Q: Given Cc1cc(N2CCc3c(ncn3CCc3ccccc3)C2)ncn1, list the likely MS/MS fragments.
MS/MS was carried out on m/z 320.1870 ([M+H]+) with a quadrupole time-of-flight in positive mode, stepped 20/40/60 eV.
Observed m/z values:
77.039 6 C6H5+
79.055 7 C6H7+
93.045 4 C5H5N2+
95.061 8 C5H7N2+
103.055 6 C8H7+
105.070 43 C8H9+
122.072 85 C6H8N3+
199.124 26 C13H15N2+
211.123 4 C14H15N2+
320.188 100 C19H22N5+
Ion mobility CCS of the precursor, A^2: 176.1
